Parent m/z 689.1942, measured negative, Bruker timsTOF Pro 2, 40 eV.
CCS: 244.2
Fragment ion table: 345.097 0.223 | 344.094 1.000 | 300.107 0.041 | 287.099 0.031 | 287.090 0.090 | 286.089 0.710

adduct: [2M-H]-
formula: C18H16FNO5
rdbe: 11
groups: carboxylic acid, amide, benzene ring, aryl fluoride
smiles: O=C(O)COc1cccc(CNC(=O)C2Cc3cccc(F)c3O2)c1
